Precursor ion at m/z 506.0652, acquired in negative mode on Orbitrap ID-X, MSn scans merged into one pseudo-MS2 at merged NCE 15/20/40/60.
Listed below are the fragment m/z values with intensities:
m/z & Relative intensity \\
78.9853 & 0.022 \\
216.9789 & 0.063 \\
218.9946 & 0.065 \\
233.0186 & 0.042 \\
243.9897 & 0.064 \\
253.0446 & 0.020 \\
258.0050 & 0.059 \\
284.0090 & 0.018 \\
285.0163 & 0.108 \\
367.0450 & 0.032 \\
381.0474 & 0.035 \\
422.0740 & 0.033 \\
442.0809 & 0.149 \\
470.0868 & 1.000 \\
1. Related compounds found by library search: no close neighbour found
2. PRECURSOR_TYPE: [M+Cl]-
3. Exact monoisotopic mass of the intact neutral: 471.0959
4. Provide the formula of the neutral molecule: C17H19F2N7O3S2
5. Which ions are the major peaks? 470.0868 C17H18F2N7O3S2-
6. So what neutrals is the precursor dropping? ClH (hydrogen chloride) to 470.0868
7. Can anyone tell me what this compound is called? NVP-QAV-572
8. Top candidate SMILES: C(CF)n1nnc(CCNC(=O)Nc2nc(C)c(-c3ccc(S(C)(=O)=O)c(F)c3)s2)n1
